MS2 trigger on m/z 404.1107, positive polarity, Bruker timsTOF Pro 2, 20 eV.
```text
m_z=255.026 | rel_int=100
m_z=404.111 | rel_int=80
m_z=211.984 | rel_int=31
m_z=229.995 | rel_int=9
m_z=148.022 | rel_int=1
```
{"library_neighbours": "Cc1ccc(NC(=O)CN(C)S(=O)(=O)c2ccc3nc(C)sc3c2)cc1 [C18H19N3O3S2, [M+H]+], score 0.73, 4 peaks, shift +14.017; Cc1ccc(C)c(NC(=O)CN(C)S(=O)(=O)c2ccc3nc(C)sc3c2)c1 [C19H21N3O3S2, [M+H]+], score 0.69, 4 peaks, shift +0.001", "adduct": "[M+H]+", "neutral_mass": "403.1024", "candidate_formulas": "C13H18ClF4N5O3 (0.0 ppm), C19H21N3O3S2 (+2.5 ppm), C12H21F3N5O3PS (-5.1 ppm), C13H23F6NO2S2 (-10.0 ppm); 172 CHNOPSFCl formulas within 10 ppm", "formula": "C19H21N3O3S2", "precursor_ion": "C19H22N3O3S2+", "fragments": "211.984 C8H6NO2S2+", "smiles": "CCc1ccccc1NC(=O)CN(C)S(=O)(=O)c1ccc2nc(C)sc2c1"}
